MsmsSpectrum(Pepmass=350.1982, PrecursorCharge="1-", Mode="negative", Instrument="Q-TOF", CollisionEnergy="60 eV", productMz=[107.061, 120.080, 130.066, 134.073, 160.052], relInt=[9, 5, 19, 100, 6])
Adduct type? [M-H]-. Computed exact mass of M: 351.2059. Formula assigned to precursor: C20H24N5O-. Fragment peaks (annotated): 160.052 C8H6N3O-, 134.073 C7H8N3-, 130.066 C9H8N-, 107.061 C6H7N2-. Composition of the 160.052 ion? C8H6N3O-. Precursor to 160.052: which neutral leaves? C12H18N2. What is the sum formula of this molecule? C20H25N5O. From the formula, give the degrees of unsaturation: 11. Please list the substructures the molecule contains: aniline nitrogen, urea, benzene ring, piperazine. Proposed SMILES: Cc1cccc(N2CCN(C(=O)Nc3ccc(C4CC4)nn3)CC2)c1C.
